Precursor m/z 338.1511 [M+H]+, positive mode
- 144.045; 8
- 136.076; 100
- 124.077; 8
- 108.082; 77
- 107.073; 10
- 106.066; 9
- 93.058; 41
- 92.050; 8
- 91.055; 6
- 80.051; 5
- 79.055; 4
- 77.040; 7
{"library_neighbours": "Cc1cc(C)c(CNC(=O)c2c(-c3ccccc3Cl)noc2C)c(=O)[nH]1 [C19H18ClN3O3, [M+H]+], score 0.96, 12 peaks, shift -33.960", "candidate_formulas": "C13H24ClF4NO2 (+1.9 ppm), C11H21ClFN7O2 (+2.7 ppm), C19H19N3O3 (+3.5 ppm), C11H20F5N3O3 (+4.0 ppm); 48 CHNOPSFCl formulas within 10 ppm", "formula": "C19H19N3O3", "fragments": "136.076 C8H10NO+, 108.082 C7H10N+, 107.073 C7H9N+, 106.066 C7H8N+, 93.058 C6H7N+", "smiles": "Cc1cc(C)c(CNC(=O)c2c(-c3ccccc3)noc2C)c(=O)[nH]1", "name": "N-[(4,6-dimethyl-2-oxo-1,2-dihydropyridin-3-yl)methyl]-5-methyl-3-phenyl-1,2-oxazole-4-carboxamide", "instrument": "Bruker timsTOF Pro 2", "collision_energy": "60 eV", "ccs": "179.1"}
